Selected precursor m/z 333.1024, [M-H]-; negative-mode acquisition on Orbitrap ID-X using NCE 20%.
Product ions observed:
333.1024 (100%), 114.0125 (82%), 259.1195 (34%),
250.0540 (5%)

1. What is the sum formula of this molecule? C15H18N4O3S
2. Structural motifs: ester, amide, thioether, benzene ring
3. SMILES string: n1cn(C)c(SCC(=O)Nc2cccc(C(=O)OC(C)C)c2)n1
